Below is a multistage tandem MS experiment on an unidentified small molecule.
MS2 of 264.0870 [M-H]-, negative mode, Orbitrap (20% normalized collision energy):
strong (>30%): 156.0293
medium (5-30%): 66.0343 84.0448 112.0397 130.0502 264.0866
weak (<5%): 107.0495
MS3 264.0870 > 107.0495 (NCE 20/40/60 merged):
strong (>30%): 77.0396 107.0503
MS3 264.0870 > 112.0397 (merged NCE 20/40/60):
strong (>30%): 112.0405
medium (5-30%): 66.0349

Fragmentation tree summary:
C13H14NO5- -(C6H7NO4)-> C7H7O-
C13H14NO5- -(C8H8O3)-> C5H6NO2-
Q: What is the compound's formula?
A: C13H15NO5
Q: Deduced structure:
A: O=C(O)C1CC(O)CN1C(=O)OCc1ccccc1
